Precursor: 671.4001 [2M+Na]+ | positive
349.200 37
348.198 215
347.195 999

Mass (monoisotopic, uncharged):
324.2049
Formula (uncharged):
C17H28N2O4
Which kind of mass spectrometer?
Bruker timsTOF Pro 2
Which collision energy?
20 eV
CCS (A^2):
249.8
